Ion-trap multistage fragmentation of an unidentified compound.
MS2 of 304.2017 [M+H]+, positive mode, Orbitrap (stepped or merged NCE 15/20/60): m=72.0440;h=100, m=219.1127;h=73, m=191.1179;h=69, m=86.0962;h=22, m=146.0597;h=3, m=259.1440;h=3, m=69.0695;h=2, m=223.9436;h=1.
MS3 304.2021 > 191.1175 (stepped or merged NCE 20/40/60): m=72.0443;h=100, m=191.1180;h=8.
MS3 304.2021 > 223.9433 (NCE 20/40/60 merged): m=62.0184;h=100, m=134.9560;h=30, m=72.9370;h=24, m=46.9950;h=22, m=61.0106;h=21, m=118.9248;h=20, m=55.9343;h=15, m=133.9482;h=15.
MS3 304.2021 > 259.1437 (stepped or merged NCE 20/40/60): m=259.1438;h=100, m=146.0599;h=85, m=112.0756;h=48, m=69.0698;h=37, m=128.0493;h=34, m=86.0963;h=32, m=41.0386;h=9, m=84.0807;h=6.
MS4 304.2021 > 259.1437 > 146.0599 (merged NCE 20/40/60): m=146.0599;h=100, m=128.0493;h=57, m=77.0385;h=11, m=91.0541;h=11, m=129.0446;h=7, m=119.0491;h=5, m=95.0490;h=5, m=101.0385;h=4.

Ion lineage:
C17H26N3O2+ -(C6H11NO)-> C11H15N2O+
C17H26N3O2+ -(C2H7N)-> C15H19N2O2+ -(C6H11NO)-> C9H8NO+
Give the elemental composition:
C17H25N3O2
Molecular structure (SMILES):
CN(C)C(=O)NC(Cc1ccccc1)C(=O)N1CCCCC1
